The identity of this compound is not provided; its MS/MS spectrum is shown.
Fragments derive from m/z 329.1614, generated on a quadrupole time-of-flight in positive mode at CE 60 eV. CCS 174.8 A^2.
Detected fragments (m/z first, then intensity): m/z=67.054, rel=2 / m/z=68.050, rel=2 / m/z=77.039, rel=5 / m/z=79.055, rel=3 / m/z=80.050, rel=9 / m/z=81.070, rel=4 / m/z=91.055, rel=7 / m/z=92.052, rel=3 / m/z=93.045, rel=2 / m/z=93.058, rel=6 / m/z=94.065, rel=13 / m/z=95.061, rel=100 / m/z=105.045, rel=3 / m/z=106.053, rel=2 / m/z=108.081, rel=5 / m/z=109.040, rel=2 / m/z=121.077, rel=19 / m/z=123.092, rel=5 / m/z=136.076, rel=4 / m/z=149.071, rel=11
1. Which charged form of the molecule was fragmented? [M+H]+
2. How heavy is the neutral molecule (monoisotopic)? 328.1535
3. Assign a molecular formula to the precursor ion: C17H21N4O3+
4. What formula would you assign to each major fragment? 121.077 C7H9N2+; 95.061 C5H7N2+; 94.065 C6H8N+
5. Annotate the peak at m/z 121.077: C7H9N2+
6. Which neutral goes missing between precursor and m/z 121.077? C10H12N2O3
7. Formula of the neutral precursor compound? C17H20N4O3
8. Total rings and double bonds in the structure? 10
9. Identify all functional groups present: imide; pyrazole
10. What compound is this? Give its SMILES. Cn1cc(CC2CC(=O)N(Cc3noc4c3CCCC4)C2=O)cn1
